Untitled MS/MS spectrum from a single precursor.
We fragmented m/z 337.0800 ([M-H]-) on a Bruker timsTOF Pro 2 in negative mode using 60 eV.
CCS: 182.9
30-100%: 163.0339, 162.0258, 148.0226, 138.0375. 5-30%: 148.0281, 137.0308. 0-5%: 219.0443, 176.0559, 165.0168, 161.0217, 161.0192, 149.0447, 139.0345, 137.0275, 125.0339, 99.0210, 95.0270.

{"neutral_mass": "338.0871", "precursor_ion": "C14H17N4O2S2-", "fragments": "163.0339 C8H7N2S-; 162.0258 C8H6N2S-; 148.0226 C8H6NS-", "formula": "C14H18N4O2S2", "rdbe": "8", "groups": "amide; urea; thioether; benzene ring; thiazole", "smiles": "CSCCC(NC(N)=O)C(=O)Nc1nc2c(C)cccc2s1"}
